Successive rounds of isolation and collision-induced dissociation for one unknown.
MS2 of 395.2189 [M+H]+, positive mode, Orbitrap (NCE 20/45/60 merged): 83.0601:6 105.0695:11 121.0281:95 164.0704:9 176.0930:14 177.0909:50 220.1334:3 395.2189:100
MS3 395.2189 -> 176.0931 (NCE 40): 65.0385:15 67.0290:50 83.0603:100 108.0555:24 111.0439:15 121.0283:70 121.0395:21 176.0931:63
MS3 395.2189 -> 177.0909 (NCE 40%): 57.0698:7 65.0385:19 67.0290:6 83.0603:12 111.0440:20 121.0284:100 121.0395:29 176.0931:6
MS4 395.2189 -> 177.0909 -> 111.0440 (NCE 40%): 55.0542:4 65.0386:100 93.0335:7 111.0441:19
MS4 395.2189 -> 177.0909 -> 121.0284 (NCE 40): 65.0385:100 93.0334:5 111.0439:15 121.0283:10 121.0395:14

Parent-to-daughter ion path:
C21H27N6O2+ -(C13H17NO2)-> C8H10N5+
C21H27N6O2+ -(C10H14N6)-> C11H13O2+ -(C4H8)-> C7H5O2+
formula	C21H26N6O2
smiles	c1(C(=O)NCCNc2cc(-n3ccnc3C)ncn2)ccc(OCCCC)cc1
